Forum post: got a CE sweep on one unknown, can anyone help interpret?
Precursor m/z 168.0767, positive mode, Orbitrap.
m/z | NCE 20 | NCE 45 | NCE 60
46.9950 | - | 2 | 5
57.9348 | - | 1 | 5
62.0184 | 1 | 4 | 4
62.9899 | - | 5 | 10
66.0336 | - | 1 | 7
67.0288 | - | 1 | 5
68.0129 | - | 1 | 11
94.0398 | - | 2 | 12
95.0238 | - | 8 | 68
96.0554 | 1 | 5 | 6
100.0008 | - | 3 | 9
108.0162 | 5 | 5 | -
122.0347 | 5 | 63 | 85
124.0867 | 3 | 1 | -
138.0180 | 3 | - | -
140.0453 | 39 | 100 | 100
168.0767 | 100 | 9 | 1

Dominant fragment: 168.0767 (C7H10N3O2+) at low energy, 140.0453 (C5H6N3O2+) at high energy.
Adduct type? [M+H]+. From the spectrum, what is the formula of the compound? C7H9N3O2. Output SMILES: O=C(O)c1cnn2c1NCCC2. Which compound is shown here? 4H,5H,6H,7H-pyrazolo[1,5-a]pyrimidine-3-carboxylic acid.
